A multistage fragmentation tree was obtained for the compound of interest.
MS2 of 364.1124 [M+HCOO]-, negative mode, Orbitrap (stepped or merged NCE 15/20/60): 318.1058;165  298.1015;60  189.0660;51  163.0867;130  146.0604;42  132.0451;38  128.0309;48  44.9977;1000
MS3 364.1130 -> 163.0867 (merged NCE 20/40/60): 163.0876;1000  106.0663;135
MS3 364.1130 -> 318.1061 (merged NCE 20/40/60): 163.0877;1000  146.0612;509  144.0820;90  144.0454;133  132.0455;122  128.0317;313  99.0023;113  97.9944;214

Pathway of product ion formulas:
C17H19FN3O3S- -(CH2O2)-> C16H17FN3OS-
{"formula": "C16H18FN3OS", "smiles": "c1(F)ccccc1CCC(=O)NC1CCN(c2nccs2)C1"}
